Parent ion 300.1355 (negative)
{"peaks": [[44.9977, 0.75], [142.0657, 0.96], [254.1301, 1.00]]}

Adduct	[M+HCOO]-
Candidate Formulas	C15H17N3O (+0.5 ppm), C7H19ClFN7 (-0.6 ppm), C7H21N5O3S (+3.1 ppm), C12H18FN3O2 (-4.0 ppm)
Formula	C15H17N3O
Fragments	254.1301 C15H16N3O-; 142.0657 C10H8N-
Neutral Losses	CH2O2 (formic acid from the adduct) to 254.1301
Smiles	O=C(Nc1cccc2ccccc12)NC1CCNC1
Instrument	Orbitrap ID-X
Collision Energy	stepped or merged NCE 15/20/60
